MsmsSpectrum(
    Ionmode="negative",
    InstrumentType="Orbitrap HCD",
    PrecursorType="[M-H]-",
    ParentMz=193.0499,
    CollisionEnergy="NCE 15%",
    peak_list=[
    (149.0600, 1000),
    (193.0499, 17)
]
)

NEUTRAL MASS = 194.0579
FORMULA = C10H10O4
RDBE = 6
SMILES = C1c2cccc(O)c2OCC1C(=O)O
